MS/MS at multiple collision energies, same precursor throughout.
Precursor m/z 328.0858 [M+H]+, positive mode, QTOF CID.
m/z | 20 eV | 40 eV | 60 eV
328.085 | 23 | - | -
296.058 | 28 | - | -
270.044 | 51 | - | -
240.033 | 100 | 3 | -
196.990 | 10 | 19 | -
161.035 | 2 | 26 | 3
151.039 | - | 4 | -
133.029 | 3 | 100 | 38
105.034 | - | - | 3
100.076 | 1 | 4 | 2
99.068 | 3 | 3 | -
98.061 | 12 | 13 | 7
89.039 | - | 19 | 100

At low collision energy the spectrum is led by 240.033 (C10H10NO4S+); at high energy, 89.039 (C7H5+) takes over.
FRAGMENTS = 296.058 C13H14NO5S+; 270.044 C11H12NO5S+; 240.033 C10H10NO4S+; 196.990 C8H5O4S+; 133.029 C8H5O2+; 98.061 C5H8NO+; 89.039 C7H5+
FORMULA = C14H17NO6S
SMILES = COCC1CN(S(=O)(=O)c2ccc3c(c2)C(=O)OC3)CCO1
NAME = 6-{[2-(methoxymethyl)morpholin-4-yl]sulfonyl}-1,3-dihydro-2-benzofuran-1-one
